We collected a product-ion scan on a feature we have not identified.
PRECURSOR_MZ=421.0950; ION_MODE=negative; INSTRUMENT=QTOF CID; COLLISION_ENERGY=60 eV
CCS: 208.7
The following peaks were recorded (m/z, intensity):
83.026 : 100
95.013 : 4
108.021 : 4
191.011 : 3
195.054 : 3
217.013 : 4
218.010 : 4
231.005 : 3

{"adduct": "[M-H]-", "neutral_mass": "422.1025", "precursor_ion": "C18H19Cl2N6O2-", "fragments": "108.021 C4H2N3O-; 83.026 C3H3N2O-", "formula": "C18H20Cl2N6O2", "rdbe": "11", "groups": "amide; benzene ring; aryl chloride", "smiles": "CCC(CC)(NC(=O)c1cn(Cc2noc(C)n2)nn1)c1ccc(Cl)c(Cl)c1"}
